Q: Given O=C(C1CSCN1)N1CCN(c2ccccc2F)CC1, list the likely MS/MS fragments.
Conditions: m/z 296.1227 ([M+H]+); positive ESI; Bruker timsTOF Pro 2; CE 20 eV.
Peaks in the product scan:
strong (>30%): 88.0224 90.0378 179.0985 181.1141 265.0811 296.1233
medium (5-30%): 193.1142 232.1009
CCS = 171.5
